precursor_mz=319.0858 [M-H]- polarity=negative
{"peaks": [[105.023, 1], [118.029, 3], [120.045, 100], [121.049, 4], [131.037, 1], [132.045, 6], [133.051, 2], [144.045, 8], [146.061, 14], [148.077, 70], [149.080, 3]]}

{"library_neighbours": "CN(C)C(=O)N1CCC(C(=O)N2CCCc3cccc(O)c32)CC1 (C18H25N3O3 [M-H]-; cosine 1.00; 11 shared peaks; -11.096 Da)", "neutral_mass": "320.0928", "formula": "C16H17ClN2O3", "fragments": "148.077 C9H10NO-; 146.061 C9H8NO-; 120.045 C7H6NO-", "name": "3-(5-chloro-3-methyl-1,2-oxazol-4-yl)-1-(8-hydroxy-1,2,3,4-tetrahydroquinolin-1-yl)propan-1-one", "smiles": "Cc1noc(Cl)c1CCC(=O)N1CCCc2cccc(O)c21", "instrument": "Bruker timsTOF Pro 2", "collision_energy": "60 eV", "ccs": "171.7"}
